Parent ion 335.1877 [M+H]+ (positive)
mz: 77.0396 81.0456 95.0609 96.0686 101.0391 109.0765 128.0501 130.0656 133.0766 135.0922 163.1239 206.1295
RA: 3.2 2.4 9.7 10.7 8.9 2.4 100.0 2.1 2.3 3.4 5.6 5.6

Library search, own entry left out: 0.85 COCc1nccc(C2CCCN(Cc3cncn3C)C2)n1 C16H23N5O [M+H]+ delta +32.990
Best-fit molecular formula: C20H22N4O
Which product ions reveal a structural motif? 77.0396 = phenyl
Anyone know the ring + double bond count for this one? 12
Elucidated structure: c1cccc2ccc(C(=O)N3CCC(Cc4nccn4C)CC3)nc12
Instrument: Bruker timsTOF Pro 2
CE: 60 eV
